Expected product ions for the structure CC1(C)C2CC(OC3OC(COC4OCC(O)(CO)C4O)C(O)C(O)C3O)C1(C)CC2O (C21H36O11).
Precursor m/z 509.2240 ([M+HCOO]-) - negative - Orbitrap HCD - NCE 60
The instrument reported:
major (over 30%): 113.0242	101.0241	85.0292	73.0292	71.0135	59.0135 | moderate (5 to 30%): 161.0452	99.0085	95.0136	89.0241	83.0135	55.0186
